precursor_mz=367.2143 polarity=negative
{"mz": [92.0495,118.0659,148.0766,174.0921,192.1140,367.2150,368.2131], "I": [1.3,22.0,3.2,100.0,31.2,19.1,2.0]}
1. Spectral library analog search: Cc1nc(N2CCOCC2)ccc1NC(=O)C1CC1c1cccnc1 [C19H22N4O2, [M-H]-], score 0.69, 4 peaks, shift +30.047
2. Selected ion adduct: [M-H]-
3. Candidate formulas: C21H28N4O2 (+1.0 ppm), C18H29FN4O3 (-2.2 ppm), C13H32N6O4S (+2.7 ppm), C14H33N4O5P (+7.4 ppm), C13H29FN6O5 (+8.8 ppm); 40 CHNOPSFCl formulas within 10 ppm
4. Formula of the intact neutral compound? C21H28N4O2
5. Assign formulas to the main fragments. 192.1140 C10H14N3O-; 174.0921 C11H12NO-; 148.0766 C9H10NO-; 118.0659 C8H8N-
6. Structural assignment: CCC(=O)Nc1ccc(C(C)NC(=O)N2CCC(n3cccc3)CC2)cc1
7. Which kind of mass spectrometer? Bruker timsTOF Pro 2
8. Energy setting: stepped 20/40/60 eV
9. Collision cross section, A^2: 200.5
